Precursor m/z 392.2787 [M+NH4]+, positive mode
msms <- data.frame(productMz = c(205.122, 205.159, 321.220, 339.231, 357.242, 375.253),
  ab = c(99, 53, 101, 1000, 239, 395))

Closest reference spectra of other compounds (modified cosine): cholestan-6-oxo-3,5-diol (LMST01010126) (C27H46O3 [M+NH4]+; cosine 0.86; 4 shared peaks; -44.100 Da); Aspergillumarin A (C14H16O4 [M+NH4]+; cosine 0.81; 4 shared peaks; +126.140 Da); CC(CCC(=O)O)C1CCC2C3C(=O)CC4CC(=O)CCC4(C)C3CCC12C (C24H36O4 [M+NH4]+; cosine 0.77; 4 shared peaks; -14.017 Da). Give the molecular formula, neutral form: C23H34O4. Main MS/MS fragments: 375.253 C23H35O4+; 357.242 C23H33O3+; 339.231 C23H31O2+; 321.220 C23H29O+; 205.122 C13H17O2+. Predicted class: Steroid lactones. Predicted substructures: lactone; alcohol; steroid-type tetracycle. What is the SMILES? CC12CCC(O)CC1CCC1C2CCC2(C)C(C3=CC(=O)OC3)CCC12O. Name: Uzarigenin. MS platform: Orbitrap ID-X. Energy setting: NCE 20%.
